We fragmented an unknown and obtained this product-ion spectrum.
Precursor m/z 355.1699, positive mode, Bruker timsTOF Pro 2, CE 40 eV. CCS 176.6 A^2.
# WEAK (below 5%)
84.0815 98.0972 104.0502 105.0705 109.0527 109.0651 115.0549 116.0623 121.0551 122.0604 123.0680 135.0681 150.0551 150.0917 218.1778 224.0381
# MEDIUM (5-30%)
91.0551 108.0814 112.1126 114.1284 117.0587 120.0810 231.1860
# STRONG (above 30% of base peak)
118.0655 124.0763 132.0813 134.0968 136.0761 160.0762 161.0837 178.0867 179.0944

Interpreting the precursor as [M+H]+ gives M = 355.1699 - 1.0073, i.e. 354.1626 Da.
formula_candidates=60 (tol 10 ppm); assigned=C17H26N2O4S; error=+3.7 ppm; rdbe=6
Major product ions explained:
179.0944 C10H13NO2+, loss of C7H14NO2S
178.0867 C10H12NO2+, loss of C7H15NO2S
161.0837 C10H11NO+, loss of C7H16NO3S
160.0762 C10H10NO+, loss of C7H17NO3S
136.0761 C8H10NO+, loss of C9H17NO3S
134.0968 C9H12N+, loss of C8H15NO4S
132.0813 C9H10N+, loss of C8H17NO4S
118.0655 C8H8N+, loss of C9H19NO4S
114.1284 C7H16N+, loss of C10H11NO4S
Observed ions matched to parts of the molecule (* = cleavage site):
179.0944 *N(C)c1cccc(CCC(=O)O)c1
178.0867 *N(C)c1cccc(CCC(=O)O)c1
161.0837 *C(=O)CCc1cccc(N(*)C)c1
160.0762 *C(=O)CCc1cccc(N(*)C)c1
This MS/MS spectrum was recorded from CCC1CCN(S(=O)(=O)N(C)c2cccc(CCC(=O)O)c2)CC1, which has the formula C17H26N2O4S.
Isomers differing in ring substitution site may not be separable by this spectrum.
